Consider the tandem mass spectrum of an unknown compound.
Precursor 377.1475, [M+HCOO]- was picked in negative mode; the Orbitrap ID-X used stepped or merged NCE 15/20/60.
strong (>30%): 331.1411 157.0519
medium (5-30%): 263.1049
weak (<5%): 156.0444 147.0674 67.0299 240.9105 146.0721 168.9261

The [M+HCOO]- assignment implies a neutral mass of 377.1475 - 44.9982 = 332.1493 Da.
Against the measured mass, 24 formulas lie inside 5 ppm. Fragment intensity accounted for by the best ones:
C17H16N8 -1.5 ppm, 97%
C16H20N4O4 +2.5 ppm, 93%
C12H24F3N2O3P +4.9 ppm, 94%
Top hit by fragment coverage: C17H16N8 [-1.5 ppm, RDBE 14]
Sub-formulas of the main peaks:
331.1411 C17H15N8-, loss of formic acid from the adduct (CH2O2)
157.0519 C8H5N4-, loss of C10H12N4O2
67.0299 C3H3N2-, loss of C15H14N6O2
Compound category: Benzimidazoles
What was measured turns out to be c1cc(Nc2cc(C3CC3)[nH]n2)nc(Nc2ccc3nc[nH]c3c2)n1, i.e. C17H16N8.
